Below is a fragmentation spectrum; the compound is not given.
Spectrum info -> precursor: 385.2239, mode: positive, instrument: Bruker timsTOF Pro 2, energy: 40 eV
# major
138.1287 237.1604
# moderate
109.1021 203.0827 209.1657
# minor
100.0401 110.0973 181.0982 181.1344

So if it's [M+H]+, the molecule itself is 385.2239 - 1.0073 = 384.2166 Da.
10 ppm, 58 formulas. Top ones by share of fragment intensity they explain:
C14H28N10OS -0.5 ppm, 99%
C21H28N4O3 +1.3 ppm, 100%
C15H29N8O2P +3.9 ppm, 100%
C14H25FN10O2 +5.3 ppm, 100%
Parsimony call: C21H28N4O3 (+1.3 ppm, RDBE 10) beats C15H29N8O2P, which covers the fragments equally but needs more heteroatom kinds.
Fragment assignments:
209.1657 C12H21N2O+, loss of C9H8N2O2
203.0827 C11H11N2O2+, loss of C10H18N2O
181.1344 C10H17N2O+, loss of C11H12N2O2
138.1287 C9H16N+, loss of C12H13N3O3
110.0973 C7H12N+, loss of C14H17N3O3
109.1021 C8H13+, loss of C13H16N4O3
Fragment-to-structure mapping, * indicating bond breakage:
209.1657 *CCC(=O)N1CCC2(CCNCC2)CC1
203.0827 *CCc1nc(-c2ccc(OC)cc2)no1
181.1344 *C(=O)N1CCC2(CCNCC2)CC1
138.1287 *CCC1(CC*)CCNCC1
These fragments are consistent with 1-{3,9-diazaspiro[5.5]undecan-3-yl}-3-[3-(4-methoxyphenyl)-1,2,4-oxadiazol-5-yl]propan-1-one, C21H28N4O3 (COc1ccc(-c2noc(CCC(=O)N3CCC4(CCNCC4)CC3)n2)cc1).
